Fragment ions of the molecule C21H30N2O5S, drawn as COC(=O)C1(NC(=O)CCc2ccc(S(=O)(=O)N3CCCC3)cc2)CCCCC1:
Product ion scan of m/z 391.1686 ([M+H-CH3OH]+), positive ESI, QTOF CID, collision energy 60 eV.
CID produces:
          m/z    Intensität
---------------------------
       79.054          0.04
       81.070          0.08
       96.082          0.05
       98.097          1.00
      104.061          0.03
      160.111          0.04
      160.115          0.04
      161.118          0.05
CCS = 189.4
